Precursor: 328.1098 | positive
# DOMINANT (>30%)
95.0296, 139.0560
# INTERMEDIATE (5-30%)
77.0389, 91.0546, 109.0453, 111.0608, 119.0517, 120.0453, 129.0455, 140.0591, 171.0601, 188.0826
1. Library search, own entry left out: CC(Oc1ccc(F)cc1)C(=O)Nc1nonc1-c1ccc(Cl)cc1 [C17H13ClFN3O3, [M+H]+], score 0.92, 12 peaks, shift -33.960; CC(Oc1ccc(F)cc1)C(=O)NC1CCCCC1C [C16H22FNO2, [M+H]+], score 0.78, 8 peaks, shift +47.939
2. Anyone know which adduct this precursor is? [M+H]+
3. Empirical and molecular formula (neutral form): C17H14FN3O3
4. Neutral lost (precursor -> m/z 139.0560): C9H7N3O2
5. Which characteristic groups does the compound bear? amide; benzene ring; aryl fluoride
6. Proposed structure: CC(Oc1ccc(F)cc1)C(=O)Nc1nonc1-c1ccccc1
7. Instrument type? Bruker timsTOF Pro 2
8. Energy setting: 20/40/60 eV combined
9. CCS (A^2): 172.2
